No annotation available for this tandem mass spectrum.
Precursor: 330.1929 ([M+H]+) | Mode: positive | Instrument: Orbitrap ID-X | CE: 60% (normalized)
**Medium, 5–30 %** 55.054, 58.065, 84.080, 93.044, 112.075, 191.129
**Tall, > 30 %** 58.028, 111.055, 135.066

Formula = C17H23N5O2
Smiles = CC(C)(C)Nc1ccc(-c2noc(C3(C(=O)NC)CCC3)n2)nc1
